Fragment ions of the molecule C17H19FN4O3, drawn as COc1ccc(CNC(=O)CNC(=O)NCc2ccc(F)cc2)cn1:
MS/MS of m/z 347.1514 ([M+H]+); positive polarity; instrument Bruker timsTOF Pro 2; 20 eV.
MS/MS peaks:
122.0604 100 C7H8NO+
139.0873 8
196.1085 74 C9H14N3O2+
209.0733 5 C10H10FN2O2+
222.0884 3 C10H12N3O3+
347.1516 7 C17H20FN4O3+
